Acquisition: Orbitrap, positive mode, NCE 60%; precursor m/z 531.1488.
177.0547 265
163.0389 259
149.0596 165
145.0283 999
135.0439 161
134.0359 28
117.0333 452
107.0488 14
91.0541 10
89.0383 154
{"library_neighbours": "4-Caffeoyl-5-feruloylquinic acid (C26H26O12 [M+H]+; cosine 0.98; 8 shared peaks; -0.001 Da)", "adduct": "[M+H]+", "formula": "C26H26O12", "precursor_ion": "C26H27O12+", "fragments": "177.0547 C10H9O3+; 163.0389 C9H7O3+; 149.0596 C9H9O2+; 145.0283 C9H5O2+; 135.0439 C8H7O2+; 117.0333 C8H5O+; 89.0383 C7H5+", "class": "Alcohols and polyols", "groups": "carboxylic acid, ester, phenol, alcohol, methoxy, benzene ring", "smiles": "COc1ccc(C=CC(=O)OC2C(O)CC(O)(C(=O)O)CC2OC(=O)C=Cc2ccc(O)c(O)c2)cc1O"}
